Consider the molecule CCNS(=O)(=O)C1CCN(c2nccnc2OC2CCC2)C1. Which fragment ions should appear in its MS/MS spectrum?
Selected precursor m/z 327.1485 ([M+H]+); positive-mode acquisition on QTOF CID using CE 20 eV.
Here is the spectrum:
DOMINANT, over 30%: 327.149 / 218.130 / 273.103. INTERMEDIATE, 5 to 30%: 164.083 / 282.092. MINOR, up to 5%: 228.044.
